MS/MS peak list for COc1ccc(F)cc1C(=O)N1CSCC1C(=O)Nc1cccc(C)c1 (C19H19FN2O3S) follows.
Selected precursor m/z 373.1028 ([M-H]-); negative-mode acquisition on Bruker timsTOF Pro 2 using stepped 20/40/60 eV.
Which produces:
strong (>30%): 192.0492 [C10H10NOS-] 373.1040 [C19H18FN2O3S-]
medium (5-30%): 84.9757 [C3HOS-] 106.0666 [C7H8N-] 327.1160 [C18H16FN2O3-] 95.0305 [C6H4F-] 208.0418 [C10H7FNO3-] 212.0190 [C9H7FNO2S-] 194.0628 [C10H9FNO2-]
weak (<5%): 258.0932 201.0668 [C11H9N2O2-] 193.0181 125.0407 [C7H6FO-] 295.0882 [C17H12FN2O2-] 137.0410 [C8H6FO-]
Collision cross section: 186.5
